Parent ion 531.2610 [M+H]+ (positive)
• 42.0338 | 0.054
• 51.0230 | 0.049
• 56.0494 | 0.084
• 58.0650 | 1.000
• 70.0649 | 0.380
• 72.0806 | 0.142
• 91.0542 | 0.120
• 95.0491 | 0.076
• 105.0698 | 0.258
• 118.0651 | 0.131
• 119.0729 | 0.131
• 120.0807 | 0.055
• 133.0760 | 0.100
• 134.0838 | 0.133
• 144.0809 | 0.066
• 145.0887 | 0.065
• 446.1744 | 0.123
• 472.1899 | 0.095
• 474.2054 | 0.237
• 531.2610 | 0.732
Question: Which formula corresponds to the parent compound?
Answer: C31H30N8O
Question: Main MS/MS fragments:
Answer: 474.2054 C28H24N7O+, 134.0838 C8H10N2+, 119.0729 C8H9N+, 118.0651 C8H8N+, 105.0698 C8H9+, 72.0806 C4H10N+, 70.0649 C4H8N+, 58.0650 C3H8N+
Question: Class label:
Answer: Piperazines
Question: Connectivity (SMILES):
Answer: Cc1cccc(C)c1-n1c(=O)c2cnc(Nc3ccc(N4CCN(C)CC4)cc3)nc2n2c3ccccc3nc12
Question: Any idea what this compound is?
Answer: Lck Inhibitor
Question: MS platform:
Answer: Orbitrap ID-X, MSn scans merged into one pseudo-MS2
Question: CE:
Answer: NCE 20/40/60 merged
